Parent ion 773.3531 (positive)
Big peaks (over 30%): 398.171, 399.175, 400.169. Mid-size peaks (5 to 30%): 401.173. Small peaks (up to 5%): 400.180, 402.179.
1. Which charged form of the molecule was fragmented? [2M+Na]+
2. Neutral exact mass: 375.1826
3. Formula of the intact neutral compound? C19H26ClN5O
4. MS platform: Bruker timsTOF Pro 2
5. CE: 20 eV
6. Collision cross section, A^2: 276.3
